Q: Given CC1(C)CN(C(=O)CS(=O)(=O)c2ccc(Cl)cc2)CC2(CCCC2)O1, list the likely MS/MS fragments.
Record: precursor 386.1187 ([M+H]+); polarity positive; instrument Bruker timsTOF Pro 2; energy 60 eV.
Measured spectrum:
	174.962(11) C6H4ClO2S+
	152.144(14) C10H18N+
	139.006(13)
	136.113(11) C9H14N+
	124.077(5) C7H10NO+
	112.077(6) C6H10NO+
	111.000(100) C6H4Cl+
	110.096(5) C7H12N+
	108.081(7) C7H10N+
	107.086(9) C8H11+
	96.082(28) C6H10N+
	94.066(7) C6H8N+
	93.071(6) C7H9+
	91.055(6) C7H7+
	84.082(11) C5H10N+
	81.071(56) C6H9+
	79.055(46) C6H7+
	77.039(18) C6H5+
	75.024(5) C6H3+
	72.082(21) C4H10N+
Collision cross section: 188.1
